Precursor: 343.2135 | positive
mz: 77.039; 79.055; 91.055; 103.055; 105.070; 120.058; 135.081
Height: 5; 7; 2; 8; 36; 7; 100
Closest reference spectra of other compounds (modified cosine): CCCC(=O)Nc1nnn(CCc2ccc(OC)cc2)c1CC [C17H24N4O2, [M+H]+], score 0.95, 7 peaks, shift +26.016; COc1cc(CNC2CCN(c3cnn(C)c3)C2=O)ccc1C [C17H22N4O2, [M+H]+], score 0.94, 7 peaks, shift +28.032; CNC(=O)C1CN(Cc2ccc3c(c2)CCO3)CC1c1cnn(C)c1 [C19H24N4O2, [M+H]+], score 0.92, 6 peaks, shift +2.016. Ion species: [M+H]+. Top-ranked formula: C19H26N4O2. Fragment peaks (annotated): 135.081 C9H11O+; 105.070 C8H9+; 103.055 C8H7+; 79.055 C6H7+; 77.039 C6H5+. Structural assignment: CCc1c(NC(=O)C(C)C2CC2)nnn1CCc1ccc(OC)cc1. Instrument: Bruker timsTOF Pro 2. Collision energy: 40 eV. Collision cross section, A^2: 182.8.
